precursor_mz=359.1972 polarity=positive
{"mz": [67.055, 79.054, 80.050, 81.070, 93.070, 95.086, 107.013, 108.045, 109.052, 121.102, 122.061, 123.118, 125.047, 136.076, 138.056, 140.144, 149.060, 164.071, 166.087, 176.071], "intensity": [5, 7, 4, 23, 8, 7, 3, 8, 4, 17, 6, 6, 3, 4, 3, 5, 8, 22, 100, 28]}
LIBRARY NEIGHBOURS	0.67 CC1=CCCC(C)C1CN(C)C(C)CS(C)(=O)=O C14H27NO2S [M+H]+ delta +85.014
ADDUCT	[M+H]+
NEUTRAL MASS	358.1893
FORMULA	C20H26N2O4
FRAGMENTS	176.071 C10H10NO2+, 166.087 C9H12NO2+, 164.071 C9H10NO2+, 121.102 C9H13+, 81.070 C6H9+
GROUPS	amide, benzene ring
SMILES	O=C(NCCC1CC2CCC1C2)C(=O)Nc1ccc2c(c1)OCCCO2
INSTRUMENT	Bruker timsTOF Pro 2
COLLISION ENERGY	40 eV
CCS	184.3
